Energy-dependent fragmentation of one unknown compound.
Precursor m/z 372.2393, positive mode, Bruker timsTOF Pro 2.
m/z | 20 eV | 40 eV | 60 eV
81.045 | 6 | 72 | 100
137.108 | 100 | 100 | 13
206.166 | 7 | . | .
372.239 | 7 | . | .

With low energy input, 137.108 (C8H13N2+) is the prominent product ion; with high energy input, 81.045 (C4H5N2+) is.
- Ion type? [M+H]+
- Which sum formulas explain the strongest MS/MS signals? 137.108 C8H13N2+, 81.045 C4H5N2+
- Determine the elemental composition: C20H29N5O2
- SMILES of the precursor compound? C(c1cnn(CC(C)C)c1)N1CCC(Oc2ccnc(CNC(C)=O)c2)C1
